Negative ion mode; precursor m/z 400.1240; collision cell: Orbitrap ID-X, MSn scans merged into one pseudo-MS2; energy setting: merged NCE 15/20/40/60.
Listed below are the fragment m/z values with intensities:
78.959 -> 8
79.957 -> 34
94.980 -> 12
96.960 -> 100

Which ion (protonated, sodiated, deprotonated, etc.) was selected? [M+Cl]-
Mass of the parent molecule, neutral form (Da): 365.1540
What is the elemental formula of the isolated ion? C21H20ClFN3O2-
Elemental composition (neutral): C21H20FN3O2
Unsaturation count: 13
2D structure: Cc1nccn1CC1CN(C(=O)c2cccc(Oc3ccc(F)cc3)c2)C1
